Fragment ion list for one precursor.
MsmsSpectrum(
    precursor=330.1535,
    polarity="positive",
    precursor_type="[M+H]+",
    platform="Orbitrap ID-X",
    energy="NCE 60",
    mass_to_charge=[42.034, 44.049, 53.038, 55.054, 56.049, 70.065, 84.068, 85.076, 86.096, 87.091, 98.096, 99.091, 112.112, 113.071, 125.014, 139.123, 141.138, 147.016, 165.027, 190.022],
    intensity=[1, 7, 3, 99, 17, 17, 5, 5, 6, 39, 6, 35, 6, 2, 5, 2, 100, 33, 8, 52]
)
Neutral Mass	329.1463
Precursor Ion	C14H19F3N5O+
Fragments	190.022 C6H3F3N3O+, 141.138 C8H17N2+, 55.054 C4H7+
Formula	C14H18F3N5O
Rdbe	7
Groups	tertiary amine; urea; piperazine; pyrimidine; trifluoromethyl
Smiles	O=C(Nc1cc(C(F)(F)F)ncn1)N1CCN(C2CCC2)CC1
